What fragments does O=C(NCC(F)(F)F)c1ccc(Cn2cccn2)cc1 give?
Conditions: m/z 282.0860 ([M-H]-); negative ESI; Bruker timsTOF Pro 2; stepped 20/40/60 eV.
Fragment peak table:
# m/z|Abund
65.999|0.060
67.030|0.066
68.996|0.090
76.001|0.073
86.005|0.074
103.996|0.202
124.001|0.050
162.035|0.030
193.064|0.028
194.073|0.038
222.067|0.035
242.074|0.617
262.080|0.261
282.086|1.000
CCS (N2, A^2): 164.5
